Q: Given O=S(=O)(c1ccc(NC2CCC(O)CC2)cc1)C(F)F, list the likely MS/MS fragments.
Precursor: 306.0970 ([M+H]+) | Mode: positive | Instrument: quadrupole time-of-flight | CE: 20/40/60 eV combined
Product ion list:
m=81.0697;h=100,
m=208.0235;h=56,
m=79.0545;h=26,
m=140.0172;h=26,
m=93.0569;h=24,
m=158.0255;h=4,
m=108.0440;h=4,
m=76.0307;h=4,
m=77.0382;h=4,
m=99.0832;h=3,
m=77.0403;h=3,
m=112.0208;h=3
